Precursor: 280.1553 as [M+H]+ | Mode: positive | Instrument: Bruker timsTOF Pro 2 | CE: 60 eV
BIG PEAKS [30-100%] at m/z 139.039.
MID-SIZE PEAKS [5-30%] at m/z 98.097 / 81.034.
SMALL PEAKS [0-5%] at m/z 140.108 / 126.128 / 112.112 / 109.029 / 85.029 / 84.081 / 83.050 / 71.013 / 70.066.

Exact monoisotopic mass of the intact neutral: 279.1471
Neutral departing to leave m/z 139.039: C8H15NO
From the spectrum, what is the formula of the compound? C15H21NO4
Rings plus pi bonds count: 6
2D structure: O(CC(=O)N1CC(C)CC(C)C1)c1coc(C)cc1=O
